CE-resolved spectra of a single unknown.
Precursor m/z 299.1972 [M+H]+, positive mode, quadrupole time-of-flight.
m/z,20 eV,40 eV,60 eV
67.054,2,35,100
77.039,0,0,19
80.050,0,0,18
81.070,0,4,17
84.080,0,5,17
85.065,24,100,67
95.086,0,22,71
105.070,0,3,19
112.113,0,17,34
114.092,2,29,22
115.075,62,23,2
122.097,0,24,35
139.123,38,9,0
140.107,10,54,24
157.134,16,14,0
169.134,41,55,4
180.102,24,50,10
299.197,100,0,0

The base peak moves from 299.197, C15H27N2O4+, at the lowest energy to 67.054, C5H7+, at the highest.
Q: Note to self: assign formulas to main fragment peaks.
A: 180.102 C10H14NO2+; 169.134 C9H17N2O+; 157.134 C8H17N2O+; 140.107 C8H14NO+; 139.123 C8H15N2+; 122.097 C8H12N+; 115.075 C6H11O2+; 114.092 C6H12NO+
Q: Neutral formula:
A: C15H26N2O4
Q: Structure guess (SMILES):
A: CC1CCC(C(N)=O)C(C)N1C(=O)COCC1CCCO1
